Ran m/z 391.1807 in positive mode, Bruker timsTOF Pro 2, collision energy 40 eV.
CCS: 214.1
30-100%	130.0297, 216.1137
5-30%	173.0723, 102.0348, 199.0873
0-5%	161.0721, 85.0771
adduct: [M+H]+
formula: C19H26N4O3S
fragments: 216.1137 C12H14N3O+; 199.0873 C12H11N2O+; 173.0723 C10H9N2O+; 130.0297 C8H4NO+; 102.0348 C7H4N+
smiles: CN(C1CCCCC1)S(=O)(=O)N1CCN(C(=O)c2cccc(C#N)c2)CC1
